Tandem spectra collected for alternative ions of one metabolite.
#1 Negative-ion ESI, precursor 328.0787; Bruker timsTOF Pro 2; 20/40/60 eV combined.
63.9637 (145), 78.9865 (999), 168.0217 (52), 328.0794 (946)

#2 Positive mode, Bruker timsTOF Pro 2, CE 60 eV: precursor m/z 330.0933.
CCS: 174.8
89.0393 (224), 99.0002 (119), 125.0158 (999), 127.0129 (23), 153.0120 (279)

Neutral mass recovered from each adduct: 329.0860 from 328.0787 as [M-H]-; 329.0860 from 330.0933 as [M+H]+.
FORMULA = C15H20ClNO3S
FRAGMENTS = from the [M-H]- precursor, 168.0217 C8H7ClNO-, 78.9865 CH3O2S-, 63.9637 O2S-
SMILES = Cc1cc(C(=O)NC2CCCCC2S(C)(=O)=O)ccc1Cl
NAME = 4-chloro-N-[(1R,2R)-2-methanesulfonylcyclohexyl]-3-methylbenzamide
